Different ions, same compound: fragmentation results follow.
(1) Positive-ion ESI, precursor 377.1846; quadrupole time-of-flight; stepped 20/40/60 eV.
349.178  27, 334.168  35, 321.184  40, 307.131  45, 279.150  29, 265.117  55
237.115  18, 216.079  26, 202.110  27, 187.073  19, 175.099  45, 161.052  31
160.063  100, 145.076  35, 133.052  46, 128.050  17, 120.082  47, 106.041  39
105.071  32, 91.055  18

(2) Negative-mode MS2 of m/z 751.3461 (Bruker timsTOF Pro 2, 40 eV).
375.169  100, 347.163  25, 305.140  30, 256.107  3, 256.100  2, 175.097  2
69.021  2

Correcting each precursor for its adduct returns 376.1773 from 377.1846 as [M+H]+, 376.1767 from 751.3461 as [2M-H]-.
Question: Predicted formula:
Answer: C19H20N8O
Question: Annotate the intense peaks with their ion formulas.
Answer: from the [M+H]+ precursor, 175.099 C9H11N4+, 145.076 C9H9N2+, 133.052 C6H5N4+, 120.082 C8H10N+, 105.071 C8H9+
Question: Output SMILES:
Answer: CC(C)n1ncc2cc(NC(=O)C(Cc3ccccc3)n3cnnn3)cnc21
